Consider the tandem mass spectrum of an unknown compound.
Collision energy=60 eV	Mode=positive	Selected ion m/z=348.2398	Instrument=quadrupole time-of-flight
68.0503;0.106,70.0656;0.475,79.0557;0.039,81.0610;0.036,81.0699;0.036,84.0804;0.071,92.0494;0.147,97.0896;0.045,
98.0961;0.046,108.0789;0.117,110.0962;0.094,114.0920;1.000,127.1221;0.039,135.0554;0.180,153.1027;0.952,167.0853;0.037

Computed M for [M+H]+: 348.2398 - 1.0073 = 347.2325
Candidates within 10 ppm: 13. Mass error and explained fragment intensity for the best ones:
C18H29N5O2 +1.1 ppm, 93%
C15H30FN5O3 -2.1 ppm, 85%
C16H34N3O3P -3.6 ppm, 85%
C17H34ClN3O2 -4.1 ppm, 56%
C15H33N5O2S -8.6 ppm, 84%
Most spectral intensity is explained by C18H29N5O2; it sits at +1.1 ppm with RDBE 7.
Major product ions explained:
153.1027 C8H13N2O+, loss of C10H17N3O
135.0554 C7H7N2O+, loss of C11H23N3O
114.0920 C6H12NO+, loss of C12H18N4O
92.0494 C6H6N+, loss of C12H24N4O2
70.0656 C4H8N+, loss of C14H22N4O2; pyrrolinium (proline/pyrrolidine immonium)
Candidate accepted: O=C(NCc1cccnc1)NCC1CCN(CCN2CCOCC2)C1, C18H29N5O2.
